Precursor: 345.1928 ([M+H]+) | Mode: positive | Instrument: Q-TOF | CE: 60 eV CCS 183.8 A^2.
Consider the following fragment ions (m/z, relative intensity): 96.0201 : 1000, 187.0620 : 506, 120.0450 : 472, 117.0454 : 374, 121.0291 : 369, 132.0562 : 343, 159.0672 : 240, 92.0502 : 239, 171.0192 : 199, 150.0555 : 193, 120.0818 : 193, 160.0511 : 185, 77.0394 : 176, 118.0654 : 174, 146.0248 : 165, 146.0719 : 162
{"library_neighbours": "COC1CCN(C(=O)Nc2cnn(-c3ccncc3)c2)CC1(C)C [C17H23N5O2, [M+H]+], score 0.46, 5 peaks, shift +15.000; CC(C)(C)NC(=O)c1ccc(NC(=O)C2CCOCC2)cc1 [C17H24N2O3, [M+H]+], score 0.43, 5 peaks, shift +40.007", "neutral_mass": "344.1848", "formula": "C18H24N4O3", "diagnostic_ions": "77.0394 = phenyl", "rdbe": "9", "groups": "ester, amide, benzene ring", "name": "ethyl 3-(N-ethyl-1-tert-butyl-1H-1,2,4-triazole-3-amido)benzoate", "smiles": "CCOC(=O)c1cccc(N(CC)C(=O)c2ncn(C(C)(C)C)n2)c1"}
